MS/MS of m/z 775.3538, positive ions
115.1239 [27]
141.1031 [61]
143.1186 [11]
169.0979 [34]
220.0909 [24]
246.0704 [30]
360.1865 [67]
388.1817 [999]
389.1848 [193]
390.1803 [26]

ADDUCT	[2M+H]+
FORMULA	C19H25N5O2S
PRECURSOR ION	C38H51N10O4S2+
FRAGMENTS	360.1865 C18H26N5OS+, 141.1031 C7H13N2O+
SMILES	CC(C)C1C(=O)NCCN1C(=O)Nc1nnc(C(C)(C)c2ccccc2)s1
INSTRUMENT	Bruker timsTOF Pro 2
COLLISION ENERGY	40 eV
CCS	278.8
